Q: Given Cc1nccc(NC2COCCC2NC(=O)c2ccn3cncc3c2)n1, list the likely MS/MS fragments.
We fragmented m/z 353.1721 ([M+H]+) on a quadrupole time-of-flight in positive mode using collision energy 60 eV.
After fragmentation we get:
+++ [above 30% of base peak]: 145.0404	117.0455 | ++ [5-30%]: 164.0816	136.0877	122.0721	110.0723	109.0765	95.0610	90.0343	83.0497 | + [below 5%]: 162.1036	93.0454
CCS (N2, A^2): 193.1
